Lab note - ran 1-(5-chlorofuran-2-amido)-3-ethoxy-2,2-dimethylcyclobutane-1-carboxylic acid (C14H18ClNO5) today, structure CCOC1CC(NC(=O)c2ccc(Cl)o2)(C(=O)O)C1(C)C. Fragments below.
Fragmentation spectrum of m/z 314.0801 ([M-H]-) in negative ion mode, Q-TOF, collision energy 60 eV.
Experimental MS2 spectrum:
tall (above 30% of base peak):
65.0032 [C4HO-] 92.9975 [C5HO2-] 109.0169 [C5H3NO2-]
medium (5-30%):
73.0077 107.0380 [C6H5NO-] 119.0000 134.0238 [C7H4NO2-]
short (below 5%):
121.0530 [C7H7NO-] 146.0621
Ion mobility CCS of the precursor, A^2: 176.5
